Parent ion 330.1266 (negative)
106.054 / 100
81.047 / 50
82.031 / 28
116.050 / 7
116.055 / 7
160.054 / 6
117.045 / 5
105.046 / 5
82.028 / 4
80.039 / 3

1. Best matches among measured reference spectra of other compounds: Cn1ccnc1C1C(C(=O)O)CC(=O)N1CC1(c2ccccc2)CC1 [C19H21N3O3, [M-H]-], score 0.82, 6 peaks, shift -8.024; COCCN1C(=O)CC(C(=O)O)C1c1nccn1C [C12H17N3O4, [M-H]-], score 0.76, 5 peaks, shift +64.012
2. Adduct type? [M-H]-
3. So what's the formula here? C17H18FN3O3
4. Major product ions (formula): 117.045 C7H5N2-, 116.050 C8H6N-, 106.054 C6H6N2-, 105.046 C6H5N2-, 82.028 C4H4NO-
5. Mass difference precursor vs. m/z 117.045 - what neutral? C10H12FNO3
6. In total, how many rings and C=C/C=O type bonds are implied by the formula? 10
7. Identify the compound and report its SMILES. Cn1ccnc1C1C(C(=O)O)CC(=O)N1CCc1ccccc1F
8. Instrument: Bruker timsTOF Pro 2
9. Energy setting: 60 eV
10. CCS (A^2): 174.2
